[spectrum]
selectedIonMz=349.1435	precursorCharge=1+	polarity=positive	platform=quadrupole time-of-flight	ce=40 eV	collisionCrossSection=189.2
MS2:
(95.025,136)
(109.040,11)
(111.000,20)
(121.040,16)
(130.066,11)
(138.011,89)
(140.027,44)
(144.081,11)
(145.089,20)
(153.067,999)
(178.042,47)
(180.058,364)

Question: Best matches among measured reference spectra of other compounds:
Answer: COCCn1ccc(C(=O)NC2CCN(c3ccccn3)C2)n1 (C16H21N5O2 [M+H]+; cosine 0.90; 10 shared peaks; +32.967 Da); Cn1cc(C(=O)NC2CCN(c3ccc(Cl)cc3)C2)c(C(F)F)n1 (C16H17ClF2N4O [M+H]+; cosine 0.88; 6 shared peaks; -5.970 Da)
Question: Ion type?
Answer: [M+H]+
Question: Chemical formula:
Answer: C17H21ClN4O2
Question: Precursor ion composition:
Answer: C17H22ClN4O2+
Question: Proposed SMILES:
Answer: COCCn1ccc(C(=O)NC2CCN(c3ccc(Cl)cc3)C2)n1
Question: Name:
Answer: N-[1-(4-chlorophenyl)pyrrolidin-3-yl]-1-(2-methoxyethyl)-1H-pyrazole-3-carboxamide
